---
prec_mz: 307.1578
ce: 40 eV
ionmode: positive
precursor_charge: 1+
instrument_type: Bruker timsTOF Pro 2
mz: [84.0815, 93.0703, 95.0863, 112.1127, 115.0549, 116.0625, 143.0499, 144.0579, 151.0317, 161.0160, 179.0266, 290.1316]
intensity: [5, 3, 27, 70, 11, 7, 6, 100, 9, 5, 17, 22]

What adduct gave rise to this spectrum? [M+H]+
What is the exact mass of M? 306.1499
Key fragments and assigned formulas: 290.1316 C17H21ClNO+; 179.0266 C10H8ClO+; 151.0317 C9H8Cl+; 143.0499 C10H7O+; 116.0625 C9H8+; 115.0549 C9H7+; 112.1127 C7H14N+; 95.0863 C7H11+
Structurally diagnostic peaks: 84.0815 = tetrahydropyridinium (piperidine type)
Empirical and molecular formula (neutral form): C17H23ClN2O
Which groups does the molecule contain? amide; primary amine; benzene ring; piperidine; aryl chloride
Best-matching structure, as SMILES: CC(N)C1CCCCN1C(=O)C1CC1c1cccc(Cl)c1
Compound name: 1-{1-[2-(3-chlorophenyl)cyclopropanecarbonyl]piperidin-2-yl}ethan-1-amine
